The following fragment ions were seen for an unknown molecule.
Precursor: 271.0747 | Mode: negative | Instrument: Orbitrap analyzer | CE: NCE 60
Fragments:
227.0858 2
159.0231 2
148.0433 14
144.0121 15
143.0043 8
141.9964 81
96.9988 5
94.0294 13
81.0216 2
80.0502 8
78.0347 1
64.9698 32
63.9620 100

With [M-H]- as the ion type, we get M = 271.0747 + 1.0073 = 272.0820.
Formula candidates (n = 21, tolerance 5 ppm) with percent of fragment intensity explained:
C6H17ClN6O2S -0.9 ppm, 66%
C11H16N2O4S -4.0 ppm, 100%
C9H15F3N2O2S +4.9 ppm, 99%
Parsimony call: C11H16N2O4S (-4.0 ppm, RDBE 5) beats C9H15F3N2O2S, which covers the fragments equally but needs more heteroatom kinds.
Explaining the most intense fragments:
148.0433 C5H10NO2S-, loss of C6H5NO2
144.0121 C5H6NO2S-, loss of C6H9NO2
143.0043 C5H5NO2S-, loss of C6H10NO2
141.9964 C5H4NO2S-, loss of C6H11NO2
96.9988 C4H3NS-, loss of C7H12NO4
94.0294 C5H4NO-, loss of C6H11NO3S
80.0502 C5H6N-, loss of C6H9NO4S
64.9698 HO2S-, loss of C11H14N2O2
63.9620 O2S-, loss of C11H15N2O2
Fragmentation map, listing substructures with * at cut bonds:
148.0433 *S(=O)(=O)N1CCCCC1
144.0121 *c1cc(S(*)(=O)=O)cn1C
143.0043 *c1cc(S(*)(=O)=O)cn1C
141.9964 *c1cc(S(*)(=O)=O)cn1C
The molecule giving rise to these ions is Cn1cc(S(=O)(=O)N2CCCCC2)cc1C(=O)O (C11H16N2O4S).
